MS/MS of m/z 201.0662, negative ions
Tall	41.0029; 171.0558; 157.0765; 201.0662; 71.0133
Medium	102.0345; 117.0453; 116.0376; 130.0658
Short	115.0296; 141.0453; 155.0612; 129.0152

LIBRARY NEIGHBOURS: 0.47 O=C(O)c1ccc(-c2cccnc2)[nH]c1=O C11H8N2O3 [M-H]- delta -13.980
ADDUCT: [M-H]-
CANDIDATE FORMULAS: C6H11ClN6 (+0.5 ppm), C8H14ClF3 (-0.7 ppm), C6H10F4N2O (+2.7 ppm), C11H10N2O2 (-3.7 ppm)
FORMULA: C11H10N2O2
FRAGMENTS: 171.0558 C10H7N2O-; 157.0765 C10H9N2-; 41.0029 C2HO-
SMILES: O=C(O)C1CN(c2ccccc2C#N)C1
INSTRUMENT: Orbitrap ID-X
COLLISION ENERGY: stepped or merged NCE 20/30/60
